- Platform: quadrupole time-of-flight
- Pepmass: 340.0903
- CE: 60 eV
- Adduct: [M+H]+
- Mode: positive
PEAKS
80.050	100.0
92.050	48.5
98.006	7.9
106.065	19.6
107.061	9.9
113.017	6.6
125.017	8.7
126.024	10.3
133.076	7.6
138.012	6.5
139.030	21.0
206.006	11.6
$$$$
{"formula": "C13H17N5O2S2", "smiles": "S(N)(=O)(=O)c1cnc(N2CCN(Cc3ccncc3)CC2)s1"}
